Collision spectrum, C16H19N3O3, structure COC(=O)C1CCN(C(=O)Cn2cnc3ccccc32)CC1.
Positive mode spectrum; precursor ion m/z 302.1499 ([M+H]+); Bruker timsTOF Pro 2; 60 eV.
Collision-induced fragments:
Tall, 30-100%: m/z 82.066 [C5H8N+] 113.060 [C6H9O2+] 131.061 [C8H7N2+]
Medium, 5-30%: m/z 80.050 [C5H6N+] 81.034 [C5H5O+] 96.081 [C6H10N+] 104.050 [C7H6N+] 156.103 [C8H14NO2+]
